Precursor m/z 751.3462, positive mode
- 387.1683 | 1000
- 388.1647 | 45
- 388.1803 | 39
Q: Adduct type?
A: [2M+Na]+
Q: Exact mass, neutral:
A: 364.1787
Q: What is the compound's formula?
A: C22H24N2O3
Q: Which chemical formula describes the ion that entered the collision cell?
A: C44H48N4NaO6+
Q: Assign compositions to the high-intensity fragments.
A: 387.1683 C22H24N2NaO3+
Q: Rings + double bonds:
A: 12
Q: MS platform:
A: Bruker timsTOF Pro 2
Q: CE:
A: 40 eV
Q: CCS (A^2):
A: 273.2
